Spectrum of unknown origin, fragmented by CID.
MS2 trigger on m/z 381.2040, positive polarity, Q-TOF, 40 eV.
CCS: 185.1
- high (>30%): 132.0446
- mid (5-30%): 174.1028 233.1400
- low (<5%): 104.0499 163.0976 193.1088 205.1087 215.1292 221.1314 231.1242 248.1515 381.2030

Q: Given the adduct [M+H]+, what is the neutral mass? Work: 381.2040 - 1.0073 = 380.1967 Da.
Tolerance 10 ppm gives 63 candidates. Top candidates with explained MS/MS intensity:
C17H25FN6O3 -1.3 ppm, 97%
C20H24N6O2 +1.7 ppm, 100%
C18H29N4O3P -2.6 ppm, 97%
C15H25ClN10 +4.0 ppm, 97%
C19H28N2O6 +5.2 ppm, 97%
Looks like C20H24N6O2 is the answer: fragments fit, +1.7 ppm, RDBE 12.
So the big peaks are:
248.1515 C12H18N5O+, loss of C8H7NO
233.1400 C12H17N4O+, loss of C8H8N2O
205.1087 C10H13N4O+, loss of C10H12N2O
174.1028 C10H12N3+, loss of C10H13N3O2
132.0446 C8H6NO+, loss of C12H19N5O
Portions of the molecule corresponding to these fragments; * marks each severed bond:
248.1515 *NC1CCN(c2nc(C(=O)NC)nc(C)c2C)C1
233.1400 *C1CCN(c2nc(C(=O)NC)nc(C)c2C)C1
174.1028 *c1nc(C)c(C)c(N2CCC(*)C2)n1
132.0446 *Cc1cc2cccnc2o1
Answer: C20H24N6O2, CNC(=O)c1nc(C)c(C)c(N2CCC(NCc3cc4cccnc4o3)C2)n1
Stereochemistry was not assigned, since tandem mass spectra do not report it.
